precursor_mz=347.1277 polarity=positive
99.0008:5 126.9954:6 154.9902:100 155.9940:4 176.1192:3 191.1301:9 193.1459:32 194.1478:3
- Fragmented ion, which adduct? [M+H]+
- Based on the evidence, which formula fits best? C17H19ClN4O2
- Exercise: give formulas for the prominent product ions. 193.1459 C10H17N4+; 154.9902 C7H4ClO2+; 126.9954 C6H4ClO+; 99.0008 C5H4Cl+
- Annotated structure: O=C(c1ccc(O)c(Cl)c1)N1CCC(c2n[nH]c(C3CC3)n2)CC1
- Instrument: Bruker timsTOF Pro 2
- CE: 40 eV
- CCS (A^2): 182.0
